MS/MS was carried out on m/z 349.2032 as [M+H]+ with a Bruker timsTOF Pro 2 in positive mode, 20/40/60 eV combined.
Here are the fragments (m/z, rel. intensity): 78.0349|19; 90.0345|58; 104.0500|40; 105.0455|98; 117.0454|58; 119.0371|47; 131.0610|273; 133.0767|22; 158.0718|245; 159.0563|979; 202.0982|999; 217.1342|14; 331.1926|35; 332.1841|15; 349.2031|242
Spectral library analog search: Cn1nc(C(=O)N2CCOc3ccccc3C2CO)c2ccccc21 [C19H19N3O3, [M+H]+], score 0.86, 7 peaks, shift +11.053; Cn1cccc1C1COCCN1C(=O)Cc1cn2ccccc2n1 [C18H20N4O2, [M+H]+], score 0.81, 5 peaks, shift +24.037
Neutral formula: C21H24N4O
Fragment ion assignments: 202.0982 C11H12N3O+, 159.0563 C9H7N2O+, 158.0718 C9H8N3+, 131.0610 C8H7N2+, 117.0454 C7H5N2+
What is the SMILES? CCc1ccc(C2CNCCN2C(=O)c2nc(C)n3ccccc23)cc1
Assigned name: 2-(4-ethylphenyl)-1-{3-methylimidazo[1,5-a]pyridine-1-carbonyl}piperazine
